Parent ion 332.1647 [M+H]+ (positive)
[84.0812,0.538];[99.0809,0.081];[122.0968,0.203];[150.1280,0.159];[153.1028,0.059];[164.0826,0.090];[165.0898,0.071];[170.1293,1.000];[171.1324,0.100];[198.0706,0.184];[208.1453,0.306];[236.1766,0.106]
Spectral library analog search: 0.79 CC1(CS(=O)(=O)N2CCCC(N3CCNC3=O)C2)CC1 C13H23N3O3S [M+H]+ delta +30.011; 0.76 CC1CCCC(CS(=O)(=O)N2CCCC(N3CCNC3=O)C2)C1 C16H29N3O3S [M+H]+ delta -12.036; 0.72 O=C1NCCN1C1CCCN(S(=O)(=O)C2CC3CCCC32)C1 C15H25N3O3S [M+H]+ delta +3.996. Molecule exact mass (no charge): 331.1566. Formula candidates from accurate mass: C14H25N3O4S (+2.6 ppm), C16H23F2NO4 (-6.3 ppm), C13H28F2NO2PS (+8.4 ppm); 45 CHNOPSFCl formulas within 10 ppm. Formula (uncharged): C14H25N3O4S. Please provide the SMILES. COCC1(S(=O)(=O)N2CCCC(N3CCNC3=O)C2)CCC1. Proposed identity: 1-(1-{[1-(methoxymethyl)cyclobutyl]sulfonyl}piperidin-3-yl)imidazolidin-2-one. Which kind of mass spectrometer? Bruker timsTOF Pro 2. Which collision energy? 40 eV. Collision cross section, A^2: 168.6.
